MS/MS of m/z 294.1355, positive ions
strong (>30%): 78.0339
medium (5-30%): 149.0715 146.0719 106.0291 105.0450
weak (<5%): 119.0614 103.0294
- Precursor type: [M+H]+
- Anyone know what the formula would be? C16H15N5O
- Fragment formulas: 149.0715 C8H9N2O+, 146.0719 C8H8N3+, 119.0614 C7H7N2+, 106.0291 C6H4NO+, 105.0450 C6H5N2+, 78.0339 C5H4N+
- Report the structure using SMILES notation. N#Cc1ccnc(N2CCN(C(=O)c3ccccn3)CC2)c1
- MS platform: Bruker timsTOF Pro 2
- Energy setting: 40 eV
- CCS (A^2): 164.8
